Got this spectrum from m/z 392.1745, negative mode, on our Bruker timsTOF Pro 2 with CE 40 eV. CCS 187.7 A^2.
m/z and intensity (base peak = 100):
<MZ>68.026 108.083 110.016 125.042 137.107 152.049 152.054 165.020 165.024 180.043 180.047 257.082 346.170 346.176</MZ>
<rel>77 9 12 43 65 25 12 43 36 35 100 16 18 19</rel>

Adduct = [M+HCOO]-
Formula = C17H22FN5O2
Smiles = C1CCN(C(=O)NCc2cc(F)cc(OC)c2)CC1Cn1ccnn1
